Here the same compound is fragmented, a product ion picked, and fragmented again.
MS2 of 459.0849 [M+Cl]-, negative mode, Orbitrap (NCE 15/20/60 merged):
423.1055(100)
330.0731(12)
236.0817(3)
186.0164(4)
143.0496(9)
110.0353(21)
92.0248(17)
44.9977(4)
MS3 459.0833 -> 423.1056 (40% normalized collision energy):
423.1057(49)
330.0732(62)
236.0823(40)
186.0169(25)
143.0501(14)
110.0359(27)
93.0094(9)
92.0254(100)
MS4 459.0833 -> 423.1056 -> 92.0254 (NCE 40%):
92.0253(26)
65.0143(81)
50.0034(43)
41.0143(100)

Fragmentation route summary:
C22H15ClF3N4O2- -(ClH)-> C22H14F3N4O2- -(C18H12F3NO2)-> C4H2N3-
formula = C22H15F3N4O2
smiles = Nc1nccc(Oc2ccc3c(C(=O)Nc4cccc(C(F)(F)F)c4)cccc3c2)n1
